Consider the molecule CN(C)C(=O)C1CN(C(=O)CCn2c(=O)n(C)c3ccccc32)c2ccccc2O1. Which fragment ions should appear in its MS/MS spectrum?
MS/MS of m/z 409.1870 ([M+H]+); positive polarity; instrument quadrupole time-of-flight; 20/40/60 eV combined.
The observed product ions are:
- > 30 %: 203.0821, 161.0717
- 5–30 %: 409.1876, 133.0766
- ≤ 5 %: 149.0716
